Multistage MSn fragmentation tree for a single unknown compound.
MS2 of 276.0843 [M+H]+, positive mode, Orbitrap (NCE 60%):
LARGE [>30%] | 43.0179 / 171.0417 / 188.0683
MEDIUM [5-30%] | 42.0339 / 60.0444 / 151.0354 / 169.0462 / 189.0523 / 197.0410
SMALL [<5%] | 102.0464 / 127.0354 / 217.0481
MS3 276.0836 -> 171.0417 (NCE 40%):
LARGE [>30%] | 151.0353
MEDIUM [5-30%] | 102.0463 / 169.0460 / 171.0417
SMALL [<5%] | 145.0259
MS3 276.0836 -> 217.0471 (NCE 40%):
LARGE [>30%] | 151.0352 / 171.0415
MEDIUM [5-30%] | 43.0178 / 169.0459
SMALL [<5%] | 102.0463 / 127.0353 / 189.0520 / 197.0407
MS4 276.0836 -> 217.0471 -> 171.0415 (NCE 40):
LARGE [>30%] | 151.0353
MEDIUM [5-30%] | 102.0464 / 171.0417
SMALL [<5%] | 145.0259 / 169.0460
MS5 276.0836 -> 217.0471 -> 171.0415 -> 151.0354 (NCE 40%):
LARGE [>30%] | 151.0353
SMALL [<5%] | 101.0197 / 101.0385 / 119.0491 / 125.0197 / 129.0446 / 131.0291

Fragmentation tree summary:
C12H13F3NO3+ -(C3H7NO3)-> C9H6F3+
C12H13F3NO3+ -(C2H5NO)-> C10H8F3O2+ -(CH2O2)-> C9H6F3+ -(FH)-> C9H5F2+
formula: C12H12F3NO3
name: 2-acetamido-2-[3-(trifluoromethyl)phenyl]propanoic acid
smiles: CC(=O)NC(C)(C(=O)O)c1cccc(C(F)(F)F)c1
